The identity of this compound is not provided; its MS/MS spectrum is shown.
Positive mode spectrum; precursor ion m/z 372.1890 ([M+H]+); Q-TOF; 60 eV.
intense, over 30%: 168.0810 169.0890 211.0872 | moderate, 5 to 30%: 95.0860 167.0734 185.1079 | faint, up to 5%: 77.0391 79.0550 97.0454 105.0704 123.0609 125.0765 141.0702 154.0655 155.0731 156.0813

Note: [M+H]+ assumed; M = 372.1890 - 1.0073 = 371.1817 Da.
formula_candidates=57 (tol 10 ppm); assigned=C21H23F2N3O; error=+2.2 ppm; rdbe=11
How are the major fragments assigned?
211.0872 C13H11N2O+, loss of C8H13F2N
185.1079 C9H14FN2O+, loss of C12H10FN
169.0890 C12H11N+, loss of C9H13F2N2O
168.0810 C12H10N+, loss of C9H14F2N2O
167.0734 C12H9N+, loss of C9H15F2N2O
97.0454 C6H6F+, loss of C15H18FN3O
95.0860 C7H11+, loss of C14H13F2N3O
Substructure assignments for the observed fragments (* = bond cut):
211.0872 *C(=O)NCc1cccc(-c2cccnc2)c1
169.0890 *Cc1cccc(-c2cccnc2)c1
168.0810 *Cc1cccc(-c2cccnc2)c1
167.0734 *Cc1cccc(-c2cccnc2)c1
It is 3-{1,1-difluorospiro[2.5]octan-6-yl}-1-{[3-(pyridin-3-yl)phenyl]methyl}urea, C21H23F2N3O; SMILES string c1(-c2cccc(CNC(=O)NC3CCC4(CC3)CC4(F)F)c2)cccnc1.
